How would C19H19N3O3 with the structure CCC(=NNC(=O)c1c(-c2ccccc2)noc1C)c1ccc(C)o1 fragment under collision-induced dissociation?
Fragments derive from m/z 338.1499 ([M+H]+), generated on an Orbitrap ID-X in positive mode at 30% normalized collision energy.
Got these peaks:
56.0494 5
91.0542 4
96.0443 4
108.0443 7
109.0647 9
121.0647 60
136.0757 67
144.0443 100
160.0757 7
186.0551 16
256.1084 7
338.1502 16
